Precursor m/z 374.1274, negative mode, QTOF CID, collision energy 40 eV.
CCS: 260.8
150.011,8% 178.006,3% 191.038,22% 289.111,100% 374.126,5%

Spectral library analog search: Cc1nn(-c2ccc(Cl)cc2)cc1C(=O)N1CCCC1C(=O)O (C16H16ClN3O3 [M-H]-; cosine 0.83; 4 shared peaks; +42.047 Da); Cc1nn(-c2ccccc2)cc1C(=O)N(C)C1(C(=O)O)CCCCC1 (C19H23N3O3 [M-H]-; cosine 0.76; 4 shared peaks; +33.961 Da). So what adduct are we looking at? [M-H]-. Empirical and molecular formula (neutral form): C19H22ClN3O3. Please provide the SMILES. Cc1nn(-c2ccc(Cl)cc2)cc1C(=O)N1CCCC(CCC(=O)O)C1.
